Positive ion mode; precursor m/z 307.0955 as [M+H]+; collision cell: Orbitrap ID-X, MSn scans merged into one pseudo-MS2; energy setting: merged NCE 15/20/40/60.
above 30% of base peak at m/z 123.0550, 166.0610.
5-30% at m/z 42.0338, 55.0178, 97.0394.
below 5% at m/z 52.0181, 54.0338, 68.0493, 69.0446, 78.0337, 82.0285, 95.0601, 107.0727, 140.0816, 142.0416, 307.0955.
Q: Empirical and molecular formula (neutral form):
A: C14H15ClN4O2
Q: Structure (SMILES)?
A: Cc1c(Cl)cccc1NC(=O)NCCn1ncccc1=O
